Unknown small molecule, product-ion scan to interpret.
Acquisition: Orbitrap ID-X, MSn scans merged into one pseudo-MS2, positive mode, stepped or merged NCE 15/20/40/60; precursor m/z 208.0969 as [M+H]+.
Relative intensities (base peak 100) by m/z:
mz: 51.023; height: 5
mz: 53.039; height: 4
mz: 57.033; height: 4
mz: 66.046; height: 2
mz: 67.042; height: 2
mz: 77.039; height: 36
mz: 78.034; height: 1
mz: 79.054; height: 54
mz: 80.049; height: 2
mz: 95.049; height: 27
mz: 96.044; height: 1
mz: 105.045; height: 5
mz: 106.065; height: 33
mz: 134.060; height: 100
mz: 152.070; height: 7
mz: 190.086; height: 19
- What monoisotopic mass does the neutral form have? 207.0895
- Composition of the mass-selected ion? C11H14NO3+
- What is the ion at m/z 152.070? C8H10NO2+
- Losses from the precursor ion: H2O (water) to 190.086
- Characteristic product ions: 77.039 = phenyl
- Anyone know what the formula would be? C11H13NO3
- Structure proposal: CCC(=O)Nc1c(C)cccc1C(=O)O
